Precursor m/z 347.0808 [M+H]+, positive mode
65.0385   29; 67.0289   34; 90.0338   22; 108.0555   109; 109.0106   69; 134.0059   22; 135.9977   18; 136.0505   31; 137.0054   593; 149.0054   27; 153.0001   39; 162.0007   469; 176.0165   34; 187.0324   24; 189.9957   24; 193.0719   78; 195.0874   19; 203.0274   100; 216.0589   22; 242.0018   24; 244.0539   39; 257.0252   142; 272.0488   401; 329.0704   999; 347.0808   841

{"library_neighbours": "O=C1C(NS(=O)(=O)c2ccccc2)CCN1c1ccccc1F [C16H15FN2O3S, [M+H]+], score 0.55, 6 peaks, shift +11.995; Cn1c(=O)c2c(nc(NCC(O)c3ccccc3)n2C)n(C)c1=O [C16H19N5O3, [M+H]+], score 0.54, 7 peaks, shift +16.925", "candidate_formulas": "C13H22ClF2O2PS (+0.1 ppm), C15H14N4O4S (-0.2 ppm), C17H21Cl2FS (+2.9 ppm), C9H20Cl2N6O2S (-3.0 ppm), C18H13F3N2S (-4.7 ppm); 59 CHNOPSFCl formulas within 5 ppm", "formula": "C15H14N4O4S", "precursor_ion": "C15H15N4O4S+", "smiles": "Cn1c(=O)c2nc(Sc3ccccc3C(=O)O)n(C)c2n(C)c1=O", "instrument": "Orbitrap ID-X, MSn scans merged into one pseudo-MS2", "collision_energy": "stepped or merged NCE 15/20/40/60"}
